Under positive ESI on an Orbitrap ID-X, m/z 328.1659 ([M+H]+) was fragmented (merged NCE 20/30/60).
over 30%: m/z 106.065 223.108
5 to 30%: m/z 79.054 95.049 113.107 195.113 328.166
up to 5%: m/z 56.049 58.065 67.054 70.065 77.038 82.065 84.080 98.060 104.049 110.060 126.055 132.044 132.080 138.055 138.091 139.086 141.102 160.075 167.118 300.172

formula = C18H21N3O3
name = 1-cyclopropyl-4-(5-oxo-1-phenylpyrrolidine-3-carbonyl)piperazin-2-one
smiles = O=C(C1CC(=O)N(c2ccccc2)C1)N1CCN(C2CC2)C(=O)C1
